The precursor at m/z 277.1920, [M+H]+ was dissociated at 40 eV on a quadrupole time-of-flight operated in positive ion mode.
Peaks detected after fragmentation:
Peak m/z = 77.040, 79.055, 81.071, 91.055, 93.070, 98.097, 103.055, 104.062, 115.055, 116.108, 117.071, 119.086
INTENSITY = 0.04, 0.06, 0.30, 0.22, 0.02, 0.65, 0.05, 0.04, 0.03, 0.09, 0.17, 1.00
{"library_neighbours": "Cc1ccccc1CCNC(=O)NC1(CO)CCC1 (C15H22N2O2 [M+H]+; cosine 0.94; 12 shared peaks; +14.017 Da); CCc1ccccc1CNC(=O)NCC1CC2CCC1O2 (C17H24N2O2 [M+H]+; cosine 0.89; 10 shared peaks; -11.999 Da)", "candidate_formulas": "C13H25FN2O3 (-0.7 ppm), C15H29ClO2 (-3.2 ppm), C16H24N2O2 (+3.4 ppm), C13H28N2O2S (-8.8 ppm), C11H22F2N6 (-9.7 ppm); 9 CHNOPSFCl formulas within 10 ppm", "formula": "C16H24N2O2", "fragments": "119.086 C9H11+, 117.071 C9H9+, 116.108 C6H14NO+, 103.055 C8H7+, 98.097 C6H12N+, 91.055 C7H7+, 81.071 C6H9+, 79.055 C6H7+", "smiles": "Cc1ccccc1C(C)NC(=O)NC1CCCCC1O"}
